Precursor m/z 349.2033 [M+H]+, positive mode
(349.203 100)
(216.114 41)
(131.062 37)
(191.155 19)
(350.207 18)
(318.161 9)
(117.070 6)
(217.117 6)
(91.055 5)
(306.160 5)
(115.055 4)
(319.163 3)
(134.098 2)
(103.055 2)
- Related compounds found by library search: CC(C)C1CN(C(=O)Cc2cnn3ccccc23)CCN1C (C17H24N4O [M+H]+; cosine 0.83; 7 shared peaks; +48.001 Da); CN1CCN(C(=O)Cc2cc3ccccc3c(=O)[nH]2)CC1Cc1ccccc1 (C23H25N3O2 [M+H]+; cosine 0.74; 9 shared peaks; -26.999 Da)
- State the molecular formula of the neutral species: C21H24N4O
- Fragment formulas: 216.114 C12H14N3O+; 191.155 C12H19N2+; 131.062 C8H7N2+
- Marker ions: 91.055 = benzyl/tropylium
- Sum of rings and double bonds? 12
- Deduced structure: CN1CCN(C(=O)Cc2ccc3cn[nH]c3c2)CC1Cc1ccccc1
- MS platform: Bruker timsTOF Pro 2
- CE: 20/40/60 eV combined
- CCS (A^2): 181.0
